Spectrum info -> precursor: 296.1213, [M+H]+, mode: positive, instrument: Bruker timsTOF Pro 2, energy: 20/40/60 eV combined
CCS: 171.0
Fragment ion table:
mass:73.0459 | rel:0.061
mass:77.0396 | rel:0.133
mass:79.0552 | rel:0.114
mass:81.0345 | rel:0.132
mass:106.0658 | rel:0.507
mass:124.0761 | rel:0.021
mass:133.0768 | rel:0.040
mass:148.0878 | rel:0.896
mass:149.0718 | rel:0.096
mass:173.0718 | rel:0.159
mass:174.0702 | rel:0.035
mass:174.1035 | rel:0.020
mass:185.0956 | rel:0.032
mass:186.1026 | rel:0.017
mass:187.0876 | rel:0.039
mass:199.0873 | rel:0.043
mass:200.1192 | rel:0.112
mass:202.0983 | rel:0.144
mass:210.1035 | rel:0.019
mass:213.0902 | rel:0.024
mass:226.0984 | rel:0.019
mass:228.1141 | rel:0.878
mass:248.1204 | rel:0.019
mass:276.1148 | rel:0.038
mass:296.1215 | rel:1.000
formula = C14H15F2N3O2
smiles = CCc1ccnc(-c2noc(C3CC(OC(F)F)C3)n2)c1
